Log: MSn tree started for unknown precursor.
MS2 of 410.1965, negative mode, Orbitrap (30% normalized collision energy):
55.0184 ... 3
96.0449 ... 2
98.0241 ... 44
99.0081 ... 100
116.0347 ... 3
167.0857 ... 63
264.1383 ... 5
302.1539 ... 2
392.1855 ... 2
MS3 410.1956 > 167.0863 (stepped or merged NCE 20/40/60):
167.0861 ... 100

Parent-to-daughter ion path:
C24H28NO5- -(C11H17NO5)-> C13H11-
Question: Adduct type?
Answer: [M-H]-
Question: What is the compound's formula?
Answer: C24H29NO5
Question: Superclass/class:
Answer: Biphenyls and derivatives
Question: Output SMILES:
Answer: c1cc(-c2ccccc2)ccc1CC(CC(C)C(=O)OCC)NC(=O)CCC(=O)O
Question: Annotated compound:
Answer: Sacubitril
